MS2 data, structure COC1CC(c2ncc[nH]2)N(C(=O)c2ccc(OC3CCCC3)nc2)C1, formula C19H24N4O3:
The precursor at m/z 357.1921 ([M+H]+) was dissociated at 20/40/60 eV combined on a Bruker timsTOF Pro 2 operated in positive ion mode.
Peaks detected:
strong (>30%): 119.061 122.024 289.130 357.193
medium (5-30%): 69.045 94.029 168.114
weak (<5%): 78.034 95.061 100.076 163.051 190.087 195.077
